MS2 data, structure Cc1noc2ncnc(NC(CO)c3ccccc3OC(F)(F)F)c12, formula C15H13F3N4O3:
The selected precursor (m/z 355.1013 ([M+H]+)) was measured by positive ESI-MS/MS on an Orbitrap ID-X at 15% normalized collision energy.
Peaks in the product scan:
91.054 3 = C7H7+; 119.049 17 = C8H7O+; 151.062 100 = C6H7N4O+;
185.041 13 = C9H7F2O2+; 355.101 67 = C15H14F3N4O3+
